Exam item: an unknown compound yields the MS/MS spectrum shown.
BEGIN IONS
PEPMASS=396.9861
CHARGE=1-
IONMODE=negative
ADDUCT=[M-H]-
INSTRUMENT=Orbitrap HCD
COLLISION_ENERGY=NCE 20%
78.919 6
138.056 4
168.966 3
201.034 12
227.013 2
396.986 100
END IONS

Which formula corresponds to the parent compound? C15H15BrN2O4S. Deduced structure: COc1ncc(C)cc1S(=O)(=O)NC(=O)Cc1ccc(Br)cc1.
